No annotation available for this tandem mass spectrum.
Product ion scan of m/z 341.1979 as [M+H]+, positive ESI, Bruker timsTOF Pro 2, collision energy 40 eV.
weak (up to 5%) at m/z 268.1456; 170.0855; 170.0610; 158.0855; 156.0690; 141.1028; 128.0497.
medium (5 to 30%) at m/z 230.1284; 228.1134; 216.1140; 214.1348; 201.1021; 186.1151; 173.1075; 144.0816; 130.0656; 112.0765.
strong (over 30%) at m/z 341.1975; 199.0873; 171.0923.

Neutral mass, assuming [M+H]+: 341.1979 - 1.0073 = 340.1906 Da.
With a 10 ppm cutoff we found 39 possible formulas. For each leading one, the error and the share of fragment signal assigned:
C10H26FN8O2P +1.7 ppm, 91%
C19H24N4O2 +2.1 ppm, 100%
C9H22F2N10O2 +3.2 ppm, 93%
C14H22F2N8 -8.6 ppm, 84%
C15H20N10 +9.9 ppm, 91%
Taking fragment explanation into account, C19H24N4O2 ranks highest (+2.1 ppm; RDBE 10).
With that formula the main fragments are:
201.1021 C12H13N2O+, loss of C7H12N2O
199.0873 C12H11N2O+, loss of C7H14N2O
173.1075 C11H13N2+, loss of C8H12N2O2
171.0923 C11H11N2+, loss of C8H14N2O2
112.0765 C6H10NO+, loss of C13H15N3O
Identified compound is N,N-dimethyl-4-{4-methyl-octahydropyrrolo[3,4-b][1,4]oxazine-6-carbonyl}quinolin-2-amine; C19H24N4O2; CN(C)c1cc(C(=O)N2CC3OCCN(C)C3C2)c2ccccc2n1
